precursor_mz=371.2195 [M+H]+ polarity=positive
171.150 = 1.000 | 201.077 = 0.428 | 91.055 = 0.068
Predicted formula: C19H26N6O2. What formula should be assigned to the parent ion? C19H27N6O2+. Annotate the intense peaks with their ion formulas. 201.077 C10H9N4O+, 171.150 C9H19N2O+, 91.055 C7H7+. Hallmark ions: 91.055 = benzyl/tropylium. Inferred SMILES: O=C(Nc1cn(Cc2ccccc2)nn1)N1CCN(CC2CCOC2)CC1. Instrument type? Bruker timsTOF Pro 2. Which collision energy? 20 eV. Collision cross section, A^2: 191.3.
